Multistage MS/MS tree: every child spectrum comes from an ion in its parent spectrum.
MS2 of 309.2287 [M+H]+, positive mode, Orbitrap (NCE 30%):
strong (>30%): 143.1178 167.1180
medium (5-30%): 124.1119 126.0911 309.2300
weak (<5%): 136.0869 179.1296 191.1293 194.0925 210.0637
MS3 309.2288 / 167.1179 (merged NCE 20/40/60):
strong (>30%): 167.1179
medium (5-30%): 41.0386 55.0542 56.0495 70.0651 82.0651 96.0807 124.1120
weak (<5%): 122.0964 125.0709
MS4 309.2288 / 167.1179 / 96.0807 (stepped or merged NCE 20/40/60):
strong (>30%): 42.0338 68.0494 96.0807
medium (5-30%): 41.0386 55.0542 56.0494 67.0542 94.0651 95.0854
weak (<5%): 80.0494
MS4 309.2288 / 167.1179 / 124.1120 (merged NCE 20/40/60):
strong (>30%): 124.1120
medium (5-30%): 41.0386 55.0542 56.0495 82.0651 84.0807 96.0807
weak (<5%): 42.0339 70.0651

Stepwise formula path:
C16H29N4O2+, minus C7H14N2O gives C9H15N2O+, minus C3H5NO gives C6H10N+
C16H29N4O2+, minus C7H14N2O gives C9H15N2O+, minus CHNO gives C8H14N+
Predicted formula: C16H28N4O2. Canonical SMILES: NC(=O)CC1CCN(C(=O)NC2CCN(C3CC3)CC2)CC1.
